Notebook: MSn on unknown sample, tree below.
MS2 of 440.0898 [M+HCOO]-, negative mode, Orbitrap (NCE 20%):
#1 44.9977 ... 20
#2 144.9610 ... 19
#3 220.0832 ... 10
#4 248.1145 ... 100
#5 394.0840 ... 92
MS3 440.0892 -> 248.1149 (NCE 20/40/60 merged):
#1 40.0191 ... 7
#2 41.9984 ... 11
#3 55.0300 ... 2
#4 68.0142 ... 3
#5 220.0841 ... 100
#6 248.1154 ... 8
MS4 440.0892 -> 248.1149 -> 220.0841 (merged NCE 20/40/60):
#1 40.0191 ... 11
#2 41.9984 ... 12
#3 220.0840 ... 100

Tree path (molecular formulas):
C18H20Cl2N5O4- -(C7H6Cl2O2)-> C11H14N5O2- -(C2H4)-> C9H10N5O2-
Formula: C17H19Cl2N5O2
Smiles: Cc1nnc(CNC(=O)C2CCCN2C(=O)c2cc(Cl)ccc2Cl)n1C
